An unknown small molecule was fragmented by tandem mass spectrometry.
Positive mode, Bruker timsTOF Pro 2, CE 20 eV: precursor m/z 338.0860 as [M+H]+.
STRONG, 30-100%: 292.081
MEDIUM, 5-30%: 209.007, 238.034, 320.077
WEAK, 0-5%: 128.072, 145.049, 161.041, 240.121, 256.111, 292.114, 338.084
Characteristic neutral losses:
H2O (water) to 320.077; CH2O2 (formic acid (or H2O + CO)) to 292.081
Composition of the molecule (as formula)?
C16H16FNO4S
SMILES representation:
c12ccccc1ccc(S(=O)(=O)N1CCCC(C(=O)O)C1)c2F
